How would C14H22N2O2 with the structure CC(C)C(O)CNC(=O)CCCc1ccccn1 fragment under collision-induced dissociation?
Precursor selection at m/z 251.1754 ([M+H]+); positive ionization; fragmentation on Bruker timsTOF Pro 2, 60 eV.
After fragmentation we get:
TALL: [92.050, 120.081]
MEDIUM: [65.039, 77.039, 78.034, 106.065, 118.065]
SHORT: [80.050, 91.054]
